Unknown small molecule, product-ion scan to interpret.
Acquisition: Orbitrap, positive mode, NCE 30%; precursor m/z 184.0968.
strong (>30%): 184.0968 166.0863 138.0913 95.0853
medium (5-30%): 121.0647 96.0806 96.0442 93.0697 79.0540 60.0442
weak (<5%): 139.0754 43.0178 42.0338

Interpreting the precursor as [M+H]+ gives M = 184.0968 - 1.0073, i.e. 183.0895 Da.
How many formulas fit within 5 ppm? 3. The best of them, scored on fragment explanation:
C9H13NO3 -0.1 ppm, 100%
C7H15F2NS +1.1 ppm, 1%
C4H14ClN5O +4.6 ppm, 7%
Only C9H13NO3 explains m/z 138.0913, assigning it to C8H12NO+; C4H14ClN5O does not.
Of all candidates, C9H13NO3 explains the product ions best (-0.1 ppm, RDBE 4).
Assign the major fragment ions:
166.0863 C9H12NO2+, loss of water (H2O)
138.0913 C8H12NO+, loss of formic acid (or H2O + CO) (CH2O2)
95.0853 C7H11+, loss of C2H3NO3
93.0697 C7H9+, loss of C2H5NO3
60.0442 C2H6NO+, loss of C7H8O2
Cleaved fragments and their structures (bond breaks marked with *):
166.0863 *C(=O)C1CCC2CC(=O)NC2C1
138.0913 *C1CCC2CC(=O)NC2C1
60.0442 *CC(=O)N*
The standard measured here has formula C9H13NO3 and structure OC(=O)C1CCC2CC(=O)NC2C1.
